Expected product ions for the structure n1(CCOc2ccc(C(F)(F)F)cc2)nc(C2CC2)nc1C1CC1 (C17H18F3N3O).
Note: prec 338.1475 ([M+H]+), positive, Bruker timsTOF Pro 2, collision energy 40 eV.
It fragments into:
109.076 [4%], 122.072 [10%], 141.052 [11%], 145.027 [5%], 148.088 [8%], 149.095 [4%], 150.103 [75%], 162.103 [100%], 169.047 [8%], 176.119 [39%], 189.053 [6%], 338.149 [20%].
Ion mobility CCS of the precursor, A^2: 179.0
